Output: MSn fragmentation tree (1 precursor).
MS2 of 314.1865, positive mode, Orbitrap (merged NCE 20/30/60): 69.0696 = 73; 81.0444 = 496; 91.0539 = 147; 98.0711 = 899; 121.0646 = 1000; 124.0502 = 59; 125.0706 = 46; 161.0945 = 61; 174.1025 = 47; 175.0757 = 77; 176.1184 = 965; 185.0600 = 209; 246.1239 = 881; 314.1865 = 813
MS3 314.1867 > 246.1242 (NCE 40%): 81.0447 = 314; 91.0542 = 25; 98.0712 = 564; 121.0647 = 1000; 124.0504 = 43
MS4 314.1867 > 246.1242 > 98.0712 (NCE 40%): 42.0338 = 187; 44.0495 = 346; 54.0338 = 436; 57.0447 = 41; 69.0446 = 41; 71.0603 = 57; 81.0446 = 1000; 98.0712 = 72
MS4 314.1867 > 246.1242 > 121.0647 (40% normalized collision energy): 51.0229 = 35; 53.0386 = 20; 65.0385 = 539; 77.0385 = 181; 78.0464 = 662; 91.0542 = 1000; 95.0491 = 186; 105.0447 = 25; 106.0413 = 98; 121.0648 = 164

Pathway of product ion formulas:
C18H24N3O2+ -(C5H8)-> C13H16N3O2+ -(C9H8O2)-> C4H8N3+
C18H24N3O2+ -(C5H8)-> C13H16N3O2+ -(C5H7N3O)-> C8H9O+
ADDUCT: [M+H]+
FORMULA: C18H23N3O2
SMILES: O=C(Cc1cccc(OC)c1)Nc1cnn(C2CCCC2)c1C
